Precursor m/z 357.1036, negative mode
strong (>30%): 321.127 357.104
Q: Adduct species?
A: [M+Cl]-
Q: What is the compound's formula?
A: C16H22N2O3S
Q: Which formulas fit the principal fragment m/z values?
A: 321.127 C16H21N2O3S-
Q: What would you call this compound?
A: N-(4-{[(bicyclo[2.2.1]hept-2-ylmethyl)amino]sulfonyl}phenyl)acetamide
Q: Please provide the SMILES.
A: CC(=O)Nc1ccc(S(=O)(=O)NCC2CC3CCC2C3)cc1
Q: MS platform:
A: Orbitrap ID-X
Q: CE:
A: 15% (normalized)
